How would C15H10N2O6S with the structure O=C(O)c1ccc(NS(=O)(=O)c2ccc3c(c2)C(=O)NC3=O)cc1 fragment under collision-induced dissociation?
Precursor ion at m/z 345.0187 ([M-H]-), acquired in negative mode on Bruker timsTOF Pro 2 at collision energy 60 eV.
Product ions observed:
mzs: [90.0342, 91.0418, 92.0498, 116.0508, 117.0463, 118.0300, 135.0319, 161.0352, 162.0195, 164.0506, 166.0660, 191.0608, 193.0764, 194.0607, 235.0511, 237.0663]
intensities: [3, 5, 33, 4, 5, 21, 2, 11, 14, 2, 11, 100, 10, 2, 32, 11]
CCS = 175.1
